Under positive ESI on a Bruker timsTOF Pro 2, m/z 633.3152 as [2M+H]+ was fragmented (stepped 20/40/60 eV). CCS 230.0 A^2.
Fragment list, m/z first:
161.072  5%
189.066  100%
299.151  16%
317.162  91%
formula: C16H20N4O3
name: 2-(dimethylamino)-N-[2-(5-oxopyrrolidin-2-yl)ethyl]-1,3-benzoxazole-5-carboxamide
smiles: CN(C)c1nc2cc(C(=O)NCCC3CCC(=O)N3)ccc2o1
